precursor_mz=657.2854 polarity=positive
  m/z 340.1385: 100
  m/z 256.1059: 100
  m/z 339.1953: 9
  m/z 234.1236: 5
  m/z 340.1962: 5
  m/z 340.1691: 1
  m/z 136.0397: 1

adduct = [2M+Na]+
neutral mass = 317.1488
formula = C15H19N5O3
groups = amide, methoxy, tertiary amine, pyridine, piperazine
smiles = COc1ncccc1C(=O)N1CCN(C)C(c2nc(C)no2)C1
instrument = Bruker timsTOF Pro 2
collision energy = 40 eV
ccs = 239.1
